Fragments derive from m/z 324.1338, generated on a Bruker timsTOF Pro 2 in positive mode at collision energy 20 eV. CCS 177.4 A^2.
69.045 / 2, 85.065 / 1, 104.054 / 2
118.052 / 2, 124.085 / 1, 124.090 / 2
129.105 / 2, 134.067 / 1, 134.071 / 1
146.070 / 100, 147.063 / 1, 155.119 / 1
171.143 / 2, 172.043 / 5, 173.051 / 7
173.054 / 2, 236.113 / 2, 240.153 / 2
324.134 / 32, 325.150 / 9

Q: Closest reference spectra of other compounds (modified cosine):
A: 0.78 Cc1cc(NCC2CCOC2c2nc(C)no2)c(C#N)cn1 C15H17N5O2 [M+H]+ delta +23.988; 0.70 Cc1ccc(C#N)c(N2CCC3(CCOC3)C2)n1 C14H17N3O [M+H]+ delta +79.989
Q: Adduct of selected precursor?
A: [M+Na]+
Q: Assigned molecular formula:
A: C14H16FN7
Q: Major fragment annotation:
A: 146.070 C6H9N3Na+
Q: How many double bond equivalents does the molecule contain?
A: 10
Q: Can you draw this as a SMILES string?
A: Cc1ccc(F)c(-n2nnnc2CNCCn2cccn2)c1
